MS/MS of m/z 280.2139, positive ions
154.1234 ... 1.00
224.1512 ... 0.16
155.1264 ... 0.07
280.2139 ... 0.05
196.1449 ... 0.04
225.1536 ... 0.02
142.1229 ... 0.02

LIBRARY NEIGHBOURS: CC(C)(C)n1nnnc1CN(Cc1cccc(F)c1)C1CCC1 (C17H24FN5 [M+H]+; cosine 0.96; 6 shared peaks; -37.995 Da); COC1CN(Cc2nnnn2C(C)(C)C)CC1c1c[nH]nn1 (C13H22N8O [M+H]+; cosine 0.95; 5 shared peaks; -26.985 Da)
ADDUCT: [M+H]+
NEUTRAL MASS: 279.2059
CANDIDATE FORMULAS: C14H25N5O (+2.6 ppm), C12H30N3O2P (-3.4 ppm), C13H30ClN3O (-4.0 ppm), C13H29NO5 (+7.3 ppm); 6 CHNOPSFCl formulas within 10 ppm
FORMULA: C14H25N5O
FRAGMENTS: 224.1512 C10H18N5O+; 154.1234 C9H16NO+
GROUPS: tertiary amine, morpholine
SMILES: CC1CN(Cc2nnnn2C(C)(C)C)CC2(CCC2)O1
INSTRUMENT: Bruker timsTOF Pro 2
COLLISION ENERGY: 20 eV
CCS: 171.8
